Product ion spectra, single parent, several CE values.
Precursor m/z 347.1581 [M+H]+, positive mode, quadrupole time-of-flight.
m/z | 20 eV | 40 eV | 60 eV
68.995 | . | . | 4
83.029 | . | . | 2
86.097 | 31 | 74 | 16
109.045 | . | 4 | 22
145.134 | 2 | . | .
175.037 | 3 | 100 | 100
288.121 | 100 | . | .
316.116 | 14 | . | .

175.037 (C8H6F3O+) becomes the base peak at high energy, while 288.121 (C14H17F3NO2+) holds that role at low energy.
1. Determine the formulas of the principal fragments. 316.116 C15H17F3NO3+, 288.121 C14H17F3NO2+, 175.037 C8H6F3O+, 86.097 C5H12N+
2. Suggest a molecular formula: C16H21F3N2O3
3. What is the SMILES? CNC(=O)C(CC(C)C)NC(=O)Cc1ccc(OC(F)(F)F)cc1
4. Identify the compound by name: N,4-dimethyl-2-{2-[4-(trifluoromethoxy)phenyl]acetamido}pentanamide
